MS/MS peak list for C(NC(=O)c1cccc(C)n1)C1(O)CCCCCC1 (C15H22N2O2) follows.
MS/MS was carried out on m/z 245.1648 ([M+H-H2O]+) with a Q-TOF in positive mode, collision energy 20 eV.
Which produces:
[[67.054,11];[92.050,13];[109.102,32];[120.045,29];[137.071,100];[149.071,8];[227.155,6];[245.165,15]]
CCS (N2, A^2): 165.3
